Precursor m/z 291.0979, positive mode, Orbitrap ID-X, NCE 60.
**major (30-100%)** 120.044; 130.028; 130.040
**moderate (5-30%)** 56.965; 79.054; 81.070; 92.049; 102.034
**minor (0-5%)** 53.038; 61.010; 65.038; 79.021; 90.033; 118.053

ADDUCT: [M+H]+
NEUTRAL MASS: 290.0916
PRECURSOR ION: C15H11N6O+
FRAGMENTS: 130.040 C7H4N3+; 130.028 C8H4NO+; 120.044 C7H6NO+
FORMULA: C15H10N6O
RDBE: 14
GROUPS: amide; nitrile; benzene ring
SMILES: N#Cc1cccc(C(=O)Nc2cccc(-c3nn[nH]n3)c2)c1
